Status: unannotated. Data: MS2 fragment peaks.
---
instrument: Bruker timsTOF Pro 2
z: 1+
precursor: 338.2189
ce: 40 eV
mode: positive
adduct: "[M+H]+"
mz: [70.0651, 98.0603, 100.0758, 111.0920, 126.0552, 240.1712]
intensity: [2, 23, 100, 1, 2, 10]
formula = C16H27N5O3
smiles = CCc1nnc(C(C)N2CCN(C(=O)CN3CCOCC3)CC2)o1
name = 1-{4-[1-(5-ethyl-1,3,4-oxadiazol-2-yl)ethyl]piperazin-1-yl}-2-(morpholin-4-yl)ethan-1-one
